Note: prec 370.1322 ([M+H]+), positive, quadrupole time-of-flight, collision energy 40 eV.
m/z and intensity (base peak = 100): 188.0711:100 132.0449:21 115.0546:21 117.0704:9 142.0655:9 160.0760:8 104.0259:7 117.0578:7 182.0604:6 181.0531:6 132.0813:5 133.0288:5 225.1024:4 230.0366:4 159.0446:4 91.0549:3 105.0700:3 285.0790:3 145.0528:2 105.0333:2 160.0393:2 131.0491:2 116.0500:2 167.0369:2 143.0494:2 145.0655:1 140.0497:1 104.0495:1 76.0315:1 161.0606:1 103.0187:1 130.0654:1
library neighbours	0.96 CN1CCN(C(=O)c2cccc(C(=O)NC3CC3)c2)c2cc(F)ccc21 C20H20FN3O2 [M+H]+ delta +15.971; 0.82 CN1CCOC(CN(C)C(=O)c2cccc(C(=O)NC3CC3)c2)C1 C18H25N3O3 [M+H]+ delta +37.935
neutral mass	369.1244
formula	C20H20ClN3O2
fragments	188.0711 C11H10NO2+; 181.0531 C9H10ClN2+; 160.0760 C10H10NO+; 142.0655 C10H8N+; 132.0449 C8H6NO+; 117.0704 C9H9+; 117.0578 C8H7N+; 115.0546 C9H7+
smiles	CN1CCN(C(=O)c2cccc(C(=O)NC3CC3)c2)c2cc(Cl)ccc21
